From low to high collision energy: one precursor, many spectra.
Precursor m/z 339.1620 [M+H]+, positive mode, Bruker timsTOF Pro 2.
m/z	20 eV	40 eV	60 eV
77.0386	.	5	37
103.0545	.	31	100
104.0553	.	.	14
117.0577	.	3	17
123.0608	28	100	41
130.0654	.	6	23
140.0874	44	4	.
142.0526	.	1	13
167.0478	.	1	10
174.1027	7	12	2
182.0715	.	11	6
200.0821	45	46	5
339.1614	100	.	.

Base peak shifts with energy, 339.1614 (C19H20FN4O+) first, then 103.0545 (C8H7+) at the top of the ramp.
Formula	C19H19FN4O
Smiles	Cn1cc(-c2ccccc2)c(NC(=O)NCCc2cccc(F)c2)n1
